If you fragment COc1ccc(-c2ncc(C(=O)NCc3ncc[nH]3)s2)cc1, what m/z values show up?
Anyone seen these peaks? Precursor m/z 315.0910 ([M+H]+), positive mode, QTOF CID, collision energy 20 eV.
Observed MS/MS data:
m/z|intensité
81.0449|0.05
190.0331|0.06
192.0485|0.04
217.0437|0.04
218.0277|1.00
220.0252|0.06
235.0543|0.17
315.0912|0.44
CCS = 181.0
